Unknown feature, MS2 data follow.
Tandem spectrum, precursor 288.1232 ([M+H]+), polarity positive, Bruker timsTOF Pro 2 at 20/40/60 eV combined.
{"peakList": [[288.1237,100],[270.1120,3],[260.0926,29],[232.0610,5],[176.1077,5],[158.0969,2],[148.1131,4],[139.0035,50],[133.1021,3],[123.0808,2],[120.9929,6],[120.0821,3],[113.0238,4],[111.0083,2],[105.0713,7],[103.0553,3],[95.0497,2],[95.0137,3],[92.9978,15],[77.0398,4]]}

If [M+H]+ is correct, the neutral compound is 288.1232 - 1.0073 = 287.1159 Da.
At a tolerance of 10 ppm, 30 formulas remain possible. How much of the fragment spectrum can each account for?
C16H17NO4 +0.6 ppm, 100%
C11H18ClN5O2 +3.6 ppm, 99%
C10H18N5O3P +4.2 ppm, 100%
C9H14FN7O3 +5.9 ppm, 100%
Tie-break: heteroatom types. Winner C16H17NO4 (+0.6 ppm, RDBE 9); runner-up C10H18N5O3P needs more element kinds.
Product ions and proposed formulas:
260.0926 C14H14NO4+, loss of ethylene (C2H4)
232.0610 C12H10NO4+, loss of C4H8
176.1077 C11H14NO+, loss of C5H4O3
139.0035 C6H3O4+, loss of C10H15N
120.9929 C6HO3+, loss of C10H17NO
105.0713 C8H9+, loss of C8H9NO4
92.9978 C5HO2+, loss of C11H17NO2
Pieces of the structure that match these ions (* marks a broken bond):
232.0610 *c1ccc(*)c(NC(=O)c2cc(C(=O)O)co2)c1
176.1077 *C(=O)Nc1cc(CC)ccc1CC
139.0035 *C(=O)c1cc(C(=O)O)co1
120.9929 *C(=O)c1coc(C(*)=O)c1
Assigned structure CCc1ccc(CC)c(NC(=O)c2cc(C(=O)O)co2)c1; molecular formula C16H17NO4.
